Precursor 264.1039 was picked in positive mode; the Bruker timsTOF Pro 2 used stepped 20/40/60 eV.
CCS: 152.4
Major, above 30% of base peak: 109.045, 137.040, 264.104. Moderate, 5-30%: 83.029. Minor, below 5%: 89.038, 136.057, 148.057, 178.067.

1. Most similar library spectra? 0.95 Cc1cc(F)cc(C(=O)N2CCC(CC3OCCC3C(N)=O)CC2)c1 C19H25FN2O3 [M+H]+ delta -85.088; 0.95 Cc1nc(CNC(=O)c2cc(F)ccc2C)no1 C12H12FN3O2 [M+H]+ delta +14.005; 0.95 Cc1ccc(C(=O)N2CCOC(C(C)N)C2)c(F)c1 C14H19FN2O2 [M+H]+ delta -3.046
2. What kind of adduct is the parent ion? [M+H-CH3OH]+
3. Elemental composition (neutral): C15H18FNO4
4. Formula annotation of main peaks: 178.067 C10H9FNO+, 137.040 C8H6FO+, 109.045 C7H6F+
5. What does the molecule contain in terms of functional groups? carboxylic acid, amide, methoxy, benzene ring, pyrrolidine, aryl fluoride
6. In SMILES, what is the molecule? COCC1(C(=O)O)CCCN1C(=O)c1cccc(F)c1C
